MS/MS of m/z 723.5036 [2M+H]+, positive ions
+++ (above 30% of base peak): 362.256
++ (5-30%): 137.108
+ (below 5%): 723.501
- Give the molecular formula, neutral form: C19H31N5O2
- Ring/double-bond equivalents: 7
- Structure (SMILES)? CC(C)(C)n1cc(CN2CCN(C(=O)C3CCCCC(=O)N3)CC2)cn1
- Which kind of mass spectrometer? Bruker timsTOF Pro 2
- Which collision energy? 20 eV
- Collision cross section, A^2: 270.7
